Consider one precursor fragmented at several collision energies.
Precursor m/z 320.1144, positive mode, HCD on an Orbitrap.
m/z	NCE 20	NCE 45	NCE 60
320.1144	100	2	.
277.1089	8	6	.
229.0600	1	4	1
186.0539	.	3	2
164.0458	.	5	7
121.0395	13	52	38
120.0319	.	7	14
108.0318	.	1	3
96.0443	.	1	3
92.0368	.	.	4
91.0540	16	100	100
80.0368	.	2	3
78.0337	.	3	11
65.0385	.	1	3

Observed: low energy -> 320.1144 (C17H14N5O2+) base peak; high energy -> 91.0540 (C7H7+) base peak.
1. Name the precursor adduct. [M+H]+
2. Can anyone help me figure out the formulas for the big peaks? 91.0540 C7H7+
3. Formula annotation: C17H13N5O2
4. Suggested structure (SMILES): O=c1nc(Oc2cnn(Cc3ccccc3)c2)[nH]c2cnccc12
